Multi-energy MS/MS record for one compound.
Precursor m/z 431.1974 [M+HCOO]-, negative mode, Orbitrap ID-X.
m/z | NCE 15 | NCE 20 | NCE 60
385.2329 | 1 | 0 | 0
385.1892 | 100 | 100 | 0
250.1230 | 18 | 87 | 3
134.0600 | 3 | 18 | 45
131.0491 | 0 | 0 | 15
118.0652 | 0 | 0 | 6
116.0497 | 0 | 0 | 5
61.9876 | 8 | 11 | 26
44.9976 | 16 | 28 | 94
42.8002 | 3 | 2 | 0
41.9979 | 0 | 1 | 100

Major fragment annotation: 250.1230 C17H16NO-; 134.0600 C8H8NO-; 131.0491 C9H7O-; 41.9979 CNO-
Formula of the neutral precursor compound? C25H26N2O2
Deduced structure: Cc1ccc(CNC(=O)C(Cc2ccccc2)NC(=O)c2ccc(C)cc2)cc1
